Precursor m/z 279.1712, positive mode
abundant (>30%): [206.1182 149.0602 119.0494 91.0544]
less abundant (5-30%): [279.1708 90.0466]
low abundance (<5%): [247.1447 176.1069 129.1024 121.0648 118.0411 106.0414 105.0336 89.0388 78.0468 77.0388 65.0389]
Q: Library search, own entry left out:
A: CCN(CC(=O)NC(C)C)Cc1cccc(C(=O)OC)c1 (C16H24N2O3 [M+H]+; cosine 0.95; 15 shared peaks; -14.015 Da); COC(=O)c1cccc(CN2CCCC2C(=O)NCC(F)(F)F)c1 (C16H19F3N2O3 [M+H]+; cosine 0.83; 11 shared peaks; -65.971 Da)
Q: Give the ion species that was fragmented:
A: [M+H]+
Q: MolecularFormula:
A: C15H22N2O3
Q: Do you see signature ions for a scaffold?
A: 105.0336 = benzoyl; 91.0544 = benzyl/tropylium; 77.0388 = phenyl
Q: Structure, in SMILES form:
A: CCNC(=O)CN(CC)Cc1cccc(C(=O)OC)c1
Q: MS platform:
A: Bruker timsTOF Pro 2
Q: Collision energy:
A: 20/40/60 eV combined
Q: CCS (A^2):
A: 168.0
